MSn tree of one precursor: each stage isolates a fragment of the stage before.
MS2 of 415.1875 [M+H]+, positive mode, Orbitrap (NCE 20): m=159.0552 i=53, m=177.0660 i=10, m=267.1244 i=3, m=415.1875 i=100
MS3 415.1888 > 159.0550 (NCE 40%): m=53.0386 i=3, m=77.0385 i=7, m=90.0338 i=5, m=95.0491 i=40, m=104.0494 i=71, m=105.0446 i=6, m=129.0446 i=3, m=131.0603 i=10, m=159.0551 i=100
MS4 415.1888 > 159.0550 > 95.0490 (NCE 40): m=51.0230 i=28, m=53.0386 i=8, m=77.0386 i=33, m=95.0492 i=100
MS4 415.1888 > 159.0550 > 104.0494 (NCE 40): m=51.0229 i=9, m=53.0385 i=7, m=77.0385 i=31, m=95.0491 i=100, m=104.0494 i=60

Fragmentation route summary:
C23H23N6O2+ -(C14H16N4O)-> C9H7N2O+ -(C2HNO)-> C7H6N+
Question: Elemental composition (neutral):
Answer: C23H22N6O2
Question: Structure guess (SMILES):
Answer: Cc1cc(NC(=O)c2nn(C)c3ccccc23)ccc1NC(=O)c1cnc2n1CCC2
